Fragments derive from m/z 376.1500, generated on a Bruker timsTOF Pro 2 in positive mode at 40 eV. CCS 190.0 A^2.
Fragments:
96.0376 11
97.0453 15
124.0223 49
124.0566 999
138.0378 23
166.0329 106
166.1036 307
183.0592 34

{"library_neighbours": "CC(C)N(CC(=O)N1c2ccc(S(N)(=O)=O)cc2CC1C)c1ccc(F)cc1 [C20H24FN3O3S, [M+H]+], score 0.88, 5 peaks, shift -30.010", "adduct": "[M+H]+", "neutral_mass": "375.1417", "formula": "C19H22FN3O2S", "fragments": "183.0592 C8H11N2OS+, 166.1036 C10H13FN+, 124.0566 C7H7FN+", "smiles": "CC(C)N(CC(=O)Nc1ccccc1SCC(N)=O)c1ccc(F)cc1"}
